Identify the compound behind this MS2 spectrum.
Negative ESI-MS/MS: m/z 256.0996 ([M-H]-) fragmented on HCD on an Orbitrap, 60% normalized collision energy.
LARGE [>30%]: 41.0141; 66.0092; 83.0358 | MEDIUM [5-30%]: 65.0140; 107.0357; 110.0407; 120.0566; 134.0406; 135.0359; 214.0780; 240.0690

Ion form [M-H]-; neutral M computed as 256.0996 + 1.0073 = 257.1069.
At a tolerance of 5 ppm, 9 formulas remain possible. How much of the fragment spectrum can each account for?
C6H20N5O2PS -2.6 ppm, 56%
C13H12FN5 -3.1 ppm, 100%
C7H20ClN5OS -3.2 ppm, 25%
C8H21ClN3O2P +3.4 ppm, 12%
C8H15N7OS +3.9 ppm, 72%
The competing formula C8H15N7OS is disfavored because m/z 240.0690, explained by C13H12FN5 as C12H7FN5-, is not a subformula ion of it.
Going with C13H12FN5 here - most fragments fit it, -3.1 ppm off, RDBE 10.
My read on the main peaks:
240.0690 C12H7FN5-, loss of CH4
110.0407 C6H5FN-, loss of C7H6N4
Assign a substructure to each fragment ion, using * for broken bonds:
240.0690 *Cc1cc(Nc2ccc(F)cc2)n2ncnc2n1
110.0407 *Nc1ccc(F)cc1
Spectrum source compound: CCc1cc(Nc2ccc(F)cc2)n2ncnc2n1, C13H12FN5.
